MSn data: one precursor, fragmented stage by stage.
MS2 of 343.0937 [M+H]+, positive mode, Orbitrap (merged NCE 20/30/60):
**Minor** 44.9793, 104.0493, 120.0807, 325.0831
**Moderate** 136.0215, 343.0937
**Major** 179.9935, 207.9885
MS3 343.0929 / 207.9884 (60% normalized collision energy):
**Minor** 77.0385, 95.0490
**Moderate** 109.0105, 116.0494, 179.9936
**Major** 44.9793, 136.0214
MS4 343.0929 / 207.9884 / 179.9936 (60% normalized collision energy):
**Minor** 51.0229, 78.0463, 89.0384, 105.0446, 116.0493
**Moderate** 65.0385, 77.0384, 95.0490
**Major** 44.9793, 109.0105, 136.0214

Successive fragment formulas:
C18H19N2OS2+, minus C9H13N gives C9H6NOS2+, minus CO gives C8H6NS2+
formula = C18H18N2OS2
smiles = CCc1cccc(C)c1NC(=O)CSc1nc2ccccc2s1
